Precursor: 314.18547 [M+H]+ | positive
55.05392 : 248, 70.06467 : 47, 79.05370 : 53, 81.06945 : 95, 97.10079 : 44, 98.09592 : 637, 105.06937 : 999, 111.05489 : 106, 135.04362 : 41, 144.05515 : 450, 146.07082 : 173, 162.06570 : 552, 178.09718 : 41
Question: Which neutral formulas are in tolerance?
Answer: C15H27ClF3N (-0.7 ppm), C11H20FN9O (+2.3 ppm), C18H23N3O2 (-2.7 ppm), C9H25FN7O2P (-3.0 ppm), C10H25ClFN7O (-3.6 ppm); 13 CHNOPSFCl formulas within 5 ppm
Question: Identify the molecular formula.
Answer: C18H23N3O2
Question: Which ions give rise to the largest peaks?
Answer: 162.06570 C8H8N3O+; 146.07082 C8H8N3+; 144.05515 C8H6N3+; 98.09592 C6H12N+; 55.05392 C4H7+
Question: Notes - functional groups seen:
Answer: ester, benzene ring, pyrimidine
Question: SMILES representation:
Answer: CCOC(=O)c1nc(NC2CCCCCC2)c2ccccc2n1
Question: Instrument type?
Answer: Orbitrap ID-X
Question: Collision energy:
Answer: NCE 60
